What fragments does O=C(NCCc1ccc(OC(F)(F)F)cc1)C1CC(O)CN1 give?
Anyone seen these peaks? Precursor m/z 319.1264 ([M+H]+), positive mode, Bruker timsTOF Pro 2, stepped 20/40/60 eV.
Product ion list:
68.050 : 29 [C4H6N+]
86.060 : 100 [C4H8NO+]
99.001 : 3
103.055 : 4 [C8H7+]
142.044 : 6
170.040 : 3
189.053 : 7 [C9H8F3O+]
206.080 : 4 [C9H11F3NO+]
301.117 : 2 [C14H16F3N2O2+]
319.127 : 43 [C14H18F3N2O3+]
CCS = 164.7
